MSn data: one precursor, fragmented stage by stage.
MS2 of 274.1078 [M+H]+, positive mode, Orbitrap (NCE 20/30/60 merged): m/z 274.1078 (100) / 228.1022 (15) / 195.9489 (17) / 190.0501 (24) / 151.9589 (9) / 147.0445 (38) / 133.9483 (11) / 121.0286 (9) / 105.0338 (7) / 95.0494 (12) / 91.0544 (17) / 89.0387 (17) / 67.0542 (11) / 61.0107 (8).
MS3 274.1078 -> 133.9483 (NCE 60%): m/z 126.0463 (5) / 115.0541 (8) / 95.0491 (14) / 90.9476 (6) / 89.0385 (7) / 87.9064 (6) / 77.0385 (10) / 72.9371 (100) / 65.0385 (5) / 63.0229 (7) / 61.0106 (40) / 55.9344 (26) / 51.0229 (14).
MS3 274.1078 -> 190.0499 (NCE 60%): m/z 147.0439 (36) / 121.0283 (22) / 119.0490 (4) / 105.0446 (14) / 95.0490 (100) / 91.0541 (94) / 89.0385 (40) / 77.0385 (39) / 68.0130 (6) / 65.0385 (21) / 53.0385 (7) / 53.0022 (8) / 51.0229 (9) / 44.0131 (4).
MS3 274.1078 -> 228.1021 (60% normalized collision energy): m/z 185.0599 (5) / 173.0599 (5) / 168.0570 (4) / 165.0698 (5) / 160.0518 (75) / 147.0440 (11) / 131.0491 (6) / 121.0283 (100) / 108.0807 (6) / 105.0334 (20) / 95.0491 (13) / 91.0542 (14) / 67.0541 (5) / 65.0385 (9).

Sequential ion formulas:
C15H16NO4+ -(C5H8O)-> C10H8NO3+
C15H16NO4+ -(CH2O2)-> C14H14NO2+
Molecular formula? C15H15NO4
Tentative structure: O=C(NCC1(O)CCC1)c1cc(=O)c2ccccc2o1
